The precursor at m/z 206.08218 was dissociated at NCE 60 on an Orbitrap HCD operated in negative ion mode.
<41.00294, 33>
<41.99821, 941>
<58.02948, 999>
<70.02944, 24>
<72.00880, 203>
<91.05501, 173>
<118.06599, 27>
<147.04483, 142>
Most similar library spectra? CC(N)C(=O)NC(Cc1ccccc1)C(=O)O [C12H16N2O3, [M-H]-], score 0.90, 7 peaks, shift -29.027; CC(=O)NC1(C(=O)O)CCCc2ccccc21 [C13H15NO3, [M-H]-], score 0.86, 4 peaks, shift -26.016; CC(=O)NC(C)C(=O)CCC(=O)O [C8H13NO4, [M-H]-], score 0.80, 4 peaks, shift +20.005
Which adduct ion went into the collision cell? [M-H]-
Q: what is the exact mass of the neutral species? 207.0895
Formula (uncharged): C11H13NO3
Indicative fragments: 41.99821 = cyanate
Biosynthetic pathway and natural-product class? Amino acids and Peptides > Small peptides
Suggested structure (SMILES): CC(=O)NC(Cc1ccccc1)C(=O)O
Compound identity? N-Acetyl-DL-phenylalanine
Which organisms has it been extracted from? Caenorhabditis elegans
